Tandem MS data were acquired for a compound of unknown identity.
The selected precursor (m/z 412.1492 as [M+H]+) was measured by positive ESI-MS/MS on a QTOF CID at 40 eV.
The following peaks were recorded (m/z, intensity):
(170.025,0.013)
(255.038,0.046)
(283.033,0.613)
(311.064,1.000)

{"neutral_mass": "411.1406", "precursor_ion": "C19H21F3N3O4+", "fragments": "311.064 C14H10F3N2O3+; 283.033 C12H6F3N2O3+; 255.038 C11H6F3N2O2+", "formula": "C19H20F3N3O4", "rdbe": "10", "groups": "ester; amide; benzene ring; pyrazole; trifluoromethyl", "smiles": "FC(F)(F)c1c(C(=O)OCC)cnn1-c1ccc(C(=O)NCC2CCOC2)cc1"}
